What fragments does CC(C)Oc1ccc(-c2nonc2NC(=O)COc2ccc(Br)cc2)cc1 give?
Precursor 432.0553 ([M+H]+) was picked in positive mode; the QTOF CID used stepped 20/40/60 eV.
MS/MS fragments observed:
strong (>30%): 231.113 119.050 119.037 121.029
medium (5-30%): 189.067 190.063 184.960 172.051 161.084
Collision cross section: 194.9
